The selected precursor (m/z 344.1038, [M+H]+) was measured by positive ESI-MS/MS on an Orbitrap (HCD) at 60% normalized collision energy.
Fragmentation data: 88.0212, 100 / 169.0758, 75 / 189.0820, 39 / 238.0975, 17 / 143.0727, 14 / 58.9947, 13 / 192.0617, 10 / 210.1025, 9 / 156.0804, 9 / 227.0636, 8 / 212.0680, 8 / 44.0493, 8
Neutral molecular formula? C15H16F3N3OS
SMILES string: N1CSCC1C(=O)NCCc1c(C(F)(F)F)[nH]c2ccccc12
